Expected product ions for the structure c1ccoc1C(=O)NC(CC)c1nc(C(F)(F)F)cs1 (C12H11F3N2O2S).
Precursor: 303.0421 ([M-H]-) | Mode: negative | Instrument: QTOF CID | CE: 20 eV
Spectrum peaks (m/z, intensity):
Large, 30-100%:
151.979 [C4HF3NS-], 303.043 [C12H10F3N2O2S-]
Medium, 5-30%:
131.972 [C4F2NS-], 235.015
Small, 0-5%:
81.976 [C3NS-]
